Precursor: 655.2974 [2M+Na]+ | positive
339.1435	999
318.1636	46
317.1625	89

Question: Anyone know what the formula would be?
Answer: C16H20N4O3
Question: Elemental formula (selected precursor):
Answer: C32H40N8NaO6+
Question: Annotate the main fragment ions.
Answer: 339.1435 C16H20N4NaO3+
Question: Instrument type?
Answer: Bruker timsTOF Pro 2
Question: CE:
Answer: 20 eV
Question: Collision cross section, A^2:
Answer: 249.6
